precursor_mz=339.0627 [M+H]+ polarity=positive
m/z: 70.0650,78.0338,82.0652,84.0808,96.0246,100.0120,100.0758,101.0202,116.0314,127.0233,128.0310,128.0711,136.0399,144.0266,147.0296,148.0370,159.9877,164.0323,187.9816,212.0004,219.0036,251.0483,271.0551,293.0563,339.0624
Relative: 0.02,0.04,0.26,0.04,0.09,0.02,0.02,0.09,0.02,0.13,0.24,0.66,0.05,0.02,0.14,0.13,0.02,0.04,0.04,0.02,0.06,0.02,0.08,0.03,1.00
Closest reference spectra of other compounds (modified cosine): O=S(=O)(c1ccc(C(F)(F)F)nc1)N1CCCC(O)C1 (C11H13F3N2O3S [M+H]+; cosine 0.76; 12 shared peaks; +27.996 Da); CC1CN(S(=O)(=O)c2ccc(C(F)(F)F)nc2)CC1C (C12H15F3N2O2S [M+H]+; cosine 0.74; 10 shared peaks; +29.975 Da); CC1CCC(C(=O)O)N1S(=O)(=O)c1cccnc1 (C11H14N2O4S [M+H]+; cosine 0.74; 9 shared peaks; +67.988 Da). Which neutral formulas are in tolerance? C12H13F3N2O4S (+1.8 ppm), C13H14F4N2S2 (+5.8 ppm), C17H13ClF2O3 (+9.7 ppm); 122 CHNOPSFCl formulas within 10 ppm. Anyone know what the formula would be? C12H13F3N2O4S. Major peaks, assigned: 271.0551 C11H12FN2O3S+, 219.0036 C7H5F2N2O2S+, 148.0370 C6H5F3N+, 128.0711 C6H10NO2+, 128.0310 C6H4F2N+, 84.0808 C5H10N+, 82.0652 C5H8N+, 78.0338 C5H4N+. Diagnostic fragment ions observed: 84.0808 = tetrahydropyridinium (piperidine type). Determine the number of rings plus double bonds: 6. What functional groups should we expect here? carboxylic acid, sulfonamide, pyridine, piperidine, trifluoromethyl. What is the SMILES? O=C(O)C1CCCCN1S(=O)(=O)c1cccnc1C(F)(F)F. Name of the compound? 1-{[2-(trifluoromethyl)pyridin-3-yl]sulfonyl}piperidine-2-carboxylic acid. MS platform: Bruker timsTOF Pro 2. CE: 20/40/60 eV combined. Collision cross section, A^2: 161.9.
